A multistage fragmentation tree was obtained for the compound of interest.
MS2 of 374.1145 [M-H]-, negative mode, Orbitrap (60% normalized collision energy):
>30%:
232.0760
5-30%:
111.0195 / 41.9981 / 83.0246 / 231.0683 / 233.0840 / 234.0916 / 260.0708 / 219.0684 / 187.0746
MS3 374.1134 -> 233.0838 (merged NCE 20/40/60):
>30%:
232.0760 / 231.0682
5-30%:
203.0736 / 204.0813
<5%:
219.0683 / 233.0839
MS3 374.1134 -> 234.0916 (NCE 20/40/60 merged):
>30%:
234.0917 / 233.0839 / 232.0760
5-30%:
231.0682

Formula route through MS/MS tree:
C21H16N3O4- -(C5H5N2O3)-> C16H11NO-
C21H16N3O4- -(C5H4N2O3)-> C16H12NO-
Formula: C21H17N3O4
Class: Pyridoindoles
Smiles: O=C1NCC(=O)N2C1Cc1c([nH]c3ccccc13)C2c1ccc2c(c1)OCO2
Name: Nortadalafil
